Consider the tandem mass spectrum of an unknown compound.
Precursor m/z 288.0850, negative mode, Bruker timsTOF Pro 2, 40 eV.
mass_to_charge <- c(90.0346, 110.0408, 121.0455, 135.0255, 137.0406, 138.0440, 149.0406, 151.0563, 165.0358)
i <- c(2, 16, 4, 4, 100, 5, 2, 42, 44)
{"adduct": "[M-H]-", "formula": "C16H13F2NO2", "smiles": "O=C(Nc1cccc(F)c1)C1COc2ccc(F)cc2C1"}
